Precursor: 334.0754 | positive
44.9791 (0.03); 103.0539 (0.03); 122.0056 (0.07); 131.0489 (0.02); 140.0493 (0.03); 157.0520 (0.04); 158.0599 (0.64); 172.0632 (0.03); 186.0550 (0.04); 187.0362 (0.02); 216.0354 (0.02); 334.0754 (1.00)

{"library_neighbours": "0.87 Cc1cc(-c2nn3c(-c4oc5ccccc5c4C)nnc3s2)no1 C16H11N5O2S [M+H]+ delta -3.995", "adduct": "[M+H]+", "neutral_mass": "333.0684", "formula": "C17H11N5OS", "rdbe": "15", "smiles": "Cc1c(-c2nnc3sc(-c4cccnc4)nn23)oc2ccccc12", "instrument": "Orbitrap ID-X", "collision_energy": "stepped or merged NCE 15/20/60"}
